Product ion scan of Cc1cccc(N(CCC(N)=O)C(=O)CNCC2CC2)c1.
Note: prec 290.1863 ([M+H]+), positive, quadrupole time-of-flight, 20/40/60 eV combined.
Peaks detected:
{"data": [
  {"mz": 179.1184, "intensity": 100},
  {"mz": 120.0817, "intensity": 89},
  {"mz": 84.0820, "intensity": 21},
  {"mz": 290.1874, "intensity": 20},
  {"mz": 91.0555, "intensity": 7},
  {"mz": 162.0921, "intensity": 5}
]}
